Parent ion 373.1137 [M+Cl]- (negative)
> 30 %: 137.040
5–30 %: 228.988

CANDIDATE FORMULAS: C17H20F2N2O3 (+0.3 ppm), C9H22ClF3N6O2 (-0.6 ppm), C19H24ClFO2 (-1.7 ppm), C12H23F5N2OS (-2.4 ppm), C13H27N2O4PS (+4.1 ppm); 28 CHNOPSFCl formulas within 5 ppm
FORMULA: C17H20F2N2O3
SMILES: CC(C)N1C(=O)CCC1C(=O)NC1(c2c(F)cccc2F)COC1
INSTRUMENT: Orbitrap ID-X
COLLISION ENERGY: NCE 60
